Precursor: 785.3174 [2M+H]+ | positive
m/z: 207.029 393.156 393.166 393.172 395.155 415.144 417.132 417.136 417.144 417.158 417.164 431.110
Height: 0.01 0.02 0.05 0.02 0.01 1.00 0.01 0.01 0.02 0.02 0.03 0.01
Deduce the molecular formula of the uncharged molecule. C23H24N2O2S
Instrument: Bruker timsTOF Pro 2
CE: stepped 20/40/60 eV
CCS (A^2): 267.6
